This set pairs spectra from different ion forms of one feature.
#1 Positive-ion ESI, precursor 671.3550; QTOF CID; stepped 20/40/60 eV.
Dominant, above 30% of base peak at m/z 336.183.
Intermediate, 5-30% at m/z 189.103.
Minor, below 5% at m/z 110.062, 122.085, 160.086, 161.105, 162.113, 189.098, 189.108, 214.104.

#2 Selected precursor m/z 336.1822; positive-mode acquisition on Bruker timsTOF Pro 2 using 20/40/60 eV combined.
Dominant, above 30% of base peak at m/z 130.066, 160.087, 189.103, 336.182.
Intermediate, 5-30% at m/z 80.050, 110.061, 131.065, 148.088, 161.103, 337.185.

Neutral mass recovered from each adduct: 335.1739 from 671.3550 as [2M+H]+; 335.1749 from 336.1822 as [M+H]+.
State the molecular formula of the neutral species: C19H21N5O. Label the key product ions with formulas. from the [2M+H]+ precursor, 336.183 C19H22N5O+, 189.103 C11H13N2O+. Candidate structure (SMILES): Cc1cc(C)c(C#N)c(NCC2CC(=O)N(C)C2c2ccncc2)n1. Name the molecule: 4,6-dimethyl-2-({[(2R,3S)-1-methyl-5-oxo-2-(pyridin-4-yl)pyrrolidin-3-yl]methyl}amino)pyridine-3-carbonitrile.
